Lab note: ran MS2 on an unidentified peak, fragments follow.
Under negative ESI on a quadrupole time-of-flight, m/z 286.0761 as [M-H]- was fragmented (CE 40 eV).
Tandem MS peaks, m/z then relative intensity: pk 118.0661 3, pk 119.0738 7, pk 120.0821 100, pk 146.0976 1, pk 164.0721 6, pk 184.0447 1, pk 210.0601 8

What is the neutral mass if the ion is [M-H]-? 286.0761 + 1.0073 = 287.0834 Da.
Against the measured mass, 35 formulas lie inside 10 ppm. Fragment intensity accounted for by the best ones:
C11H15FN3O3P -0.5 ppm, 100%
C12H17NO5S +2.2 ppm, 100%
C7H12F3N5O4 -2.7 ppm, 100%
C14H14N3O2P +3.5 ppm, 100%
C10H14FN5O2S -6.4 ppm, 100%
Fragment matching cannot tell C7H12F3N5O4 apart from C12H17NO5S; the correct formula is C12H17NO5S (+2.2 ppm, RDBE 5).
Main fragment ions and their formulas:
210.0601 C10H12NO2S-, loss of C2H4O3
164.0721 C9H10NO2-, loss of C3H6O3S
120.0821 C8H10N-, loss of C4H6O5S
119.0738 C8H9N-, loss of C4H7O5S
For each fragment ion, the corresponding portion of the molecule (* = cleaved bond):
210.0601 *CCS(=O)(=O)Nc1cc(C)c(C)cc1*
164.0721 *Nc1cc(C)c(C)cc1C(=O)O
120.0821 *Nc1cc(C)c(C)cc1*
119.0738 *Nc1cc(C)c(C)cc1*
Identity: 2-(2-methoxyethanesulfonamido)-4,5-dimethylbenzoic acid, C12H17NO5S, structure COCCS(=O)(=O)Nc1cc(C)c(C)cc1C(=O)O.
